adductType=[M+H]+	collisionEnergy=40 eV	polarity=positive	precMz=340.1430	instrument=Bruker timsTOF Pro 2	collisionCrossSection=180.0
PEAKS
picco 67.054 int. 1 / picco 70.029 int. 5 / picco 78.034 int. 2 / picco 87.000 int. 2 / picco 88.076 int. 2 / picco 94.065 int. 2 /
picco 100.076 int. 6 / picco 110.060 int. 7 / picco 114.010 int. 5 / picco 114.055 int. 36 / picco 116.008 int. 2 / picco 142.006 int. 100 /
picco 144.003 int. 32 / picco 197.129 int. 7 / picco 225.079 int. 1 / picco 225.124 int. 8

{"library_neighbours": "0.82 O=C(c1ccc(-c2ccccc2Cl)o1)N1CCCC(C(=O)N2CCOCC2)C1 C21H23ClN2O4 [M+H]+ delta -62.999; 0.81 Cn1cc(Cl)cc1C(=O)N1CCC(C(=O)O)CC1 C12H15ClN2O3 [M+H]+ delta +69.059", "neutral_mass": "339.1350", "formula": "C16H22ClN3O3", "fragments": "225.124 C11H17N2O3+, 197.129 C10H17N2O2+, 142.006 C6H5ClNO+, 114.055 C5H8NO2+, 114.010 C5H5ClN+, 110.060 C6H8NO+, 100.076 C5H10NO+, 70.029 C3H4NO+", "groups": "amide, piperidine, morpholine, aryl chloride", "smiles": "Cn1cc(Cl)cc1C(=O)N1CCCC(C(=O)N2CCOCC2)C1"}
